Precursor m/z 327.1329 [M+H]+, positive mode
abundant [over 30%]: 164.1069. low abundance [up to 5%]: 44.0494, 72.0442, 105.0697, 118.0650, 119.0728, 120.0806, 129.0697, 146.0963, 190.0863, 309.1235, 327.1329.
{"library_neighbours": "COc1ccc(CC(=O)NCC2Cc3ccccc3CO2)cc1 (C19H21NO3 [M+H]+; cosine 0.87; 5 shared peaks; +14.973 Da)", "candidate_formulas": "C10H22N4O6S (-1.2 ppm), C18H18N2O4 (-3.2 ppm), C10H20ClFN6O3 (-4.1 ppm); 27 CHNOPSFCl formulas within 5 ppm", "formula": "C18H18N2O4", "fragments": "164.1069 C10H14NO+; 146.0963 C10H12N+", "groups": "urea; benzene ring; morpholine", "smiles": "O=C(Nc1ccc2c(c1)OCO2)N1CCOC(c2ccccc2)C1", "instrument": "Orbitrap ID-X", "collision_energy": "NCE 30%"}
